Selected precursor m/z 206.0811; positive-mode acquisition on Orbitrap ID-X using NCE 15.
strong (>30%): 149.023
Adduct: [M+H]+
Formula: C11H11NO3
Fragments: 149.023 C8H5O3+
Groups: carboxylic acid; amide; benzene ring
Smiles: C1(NC(=O)c2cccc(C(=O)O)c2)CC1
Name: 3-(cyclopropylcarbamoyl)benzoic acid
